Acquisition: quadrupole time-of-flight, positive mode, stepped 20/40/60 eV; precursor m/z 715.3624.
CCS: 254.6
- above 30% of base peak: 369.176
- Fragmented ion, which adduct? [2M+Na]+
- Molecule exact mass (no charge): 346.1868
- Formula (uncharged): C17H25F3N2O2
- What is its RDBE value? 5
